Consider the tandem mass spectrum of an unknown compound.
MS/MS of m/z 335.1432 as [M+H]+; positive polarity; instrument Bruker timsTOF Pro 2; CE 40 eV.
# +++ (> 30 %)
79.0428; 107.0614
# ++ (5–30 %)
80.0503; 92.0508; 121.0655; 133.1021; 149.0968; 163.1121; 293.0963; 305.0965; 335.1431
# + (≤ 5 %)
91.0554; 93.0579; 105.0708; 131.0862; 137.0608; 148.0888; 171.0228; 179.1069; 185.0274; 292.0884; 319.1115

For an [M+H]+ ion, the uncharged species has mass 335.1432 - 1.0073 = 334.1359 Da.
63 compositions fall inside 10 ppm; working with C17H22N2O3S (+2.4 ppm; RDBE 8).
Annotated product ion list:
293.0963 C14H17N2O3S+, loss of propene (C3H6)
149.0968 C10H13O+, loss of C7H10N2O2S
107.0614 C6H7N2+, loss of C11H16O3S
80.0503 C5H6N+, loss of C12H17NO3S
79.0428 C5H5N+, loss of C12H18NO3S
Candidate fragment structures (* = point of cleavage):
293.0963 *c1cc(S(=O)(=O)NCc2cccnc2)c(C)cc1OC
107.0614 *NCc1cccnc1
80.0503 *c1cccnc1
79.0428 *c1cccnc1
The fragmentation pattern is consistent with COc1cc(C)c(S(=O)(=O)NCc2cccnc2)cc1C(C)C, formula C17H22N2O3S.
